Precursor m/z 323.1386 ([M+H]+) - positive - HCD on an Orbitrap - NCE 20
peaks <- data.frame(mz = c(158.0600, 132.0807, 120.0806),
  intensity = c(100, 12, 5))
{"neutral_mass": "322.1317", "formula": "C19H18N2O3", "precursor_ion": "C19H19N2O3+", "groups": "carboxylic acid; amide; benzene ring; indole", "smiles": "Cn1c(C(=O)NC(Cc2ccccc2)C(=O)O)cc2ccccc21", "name": "EiM08-36801"}
